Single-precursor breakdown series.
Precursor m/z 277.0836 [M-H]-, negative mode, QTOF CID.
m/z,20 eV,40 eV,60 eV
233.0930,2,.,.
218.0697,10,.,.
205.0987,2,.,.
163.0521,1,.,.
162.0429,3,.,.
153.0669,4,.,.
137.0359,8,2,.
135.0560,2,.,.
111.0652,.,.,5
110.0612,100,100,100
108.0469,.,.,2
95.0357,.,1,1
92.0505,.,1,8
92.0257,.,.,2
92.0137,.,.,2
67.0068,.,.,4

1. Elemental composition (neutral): C13H14N2O5
2. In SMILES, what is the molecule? CC(C)c1cc(C(=O)NCc2ccc(C(=O)O)o2)no1
